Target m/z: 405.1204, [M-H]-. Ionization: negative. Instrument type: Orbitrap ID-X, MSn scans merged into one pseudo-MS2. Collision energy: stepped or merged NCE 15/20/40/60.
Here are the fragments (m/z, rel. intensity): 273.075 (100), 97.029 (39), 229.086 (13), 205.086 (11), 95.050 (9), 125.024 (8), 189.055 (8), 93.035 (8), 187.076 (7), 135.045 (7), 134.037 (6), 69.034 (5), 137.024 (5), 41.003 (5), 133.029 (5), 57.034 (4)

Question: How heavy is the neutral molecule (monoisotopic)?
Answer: 406.1264
Question: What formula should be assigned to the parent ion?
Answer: C20H21O9-
Question: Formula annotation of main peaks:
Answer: 273.075 C15H13O5-; 229.086 C14H13O3-; 97.029 C5H5O2-
Question: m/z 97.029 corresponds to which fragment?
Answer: C5H5O2-
Question: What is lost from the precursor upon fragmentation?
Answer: C5H8O4 (an anhydropentose) to 273.075
Question: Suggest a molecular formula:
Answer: C20H22O9
Question: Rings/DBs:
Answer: 10
Question: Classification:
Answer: Flavonoids / Flavonoid glycosides
Question: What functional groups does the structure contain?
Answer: phenol; alcohol; benzene ring
Question: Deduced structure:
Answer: c1(C2Oc3cc(OC4OC(CO)C(O)C4O)cc(O)c3CC2O)ccc(O)cc1
